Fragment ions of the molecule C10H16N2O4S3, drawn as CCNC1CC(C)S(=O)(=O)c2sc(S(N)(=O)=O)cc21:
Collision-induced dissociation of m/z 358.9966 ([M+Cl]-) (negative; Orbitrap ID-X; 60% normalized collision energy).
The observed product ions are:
>30%: 77.965 [NO2S-] | 5-30%: 244.046 [C10H14NO2S2-]	80.980 [C4HS-] | <5%: 63.962 [O2S-]	154.033	95.991
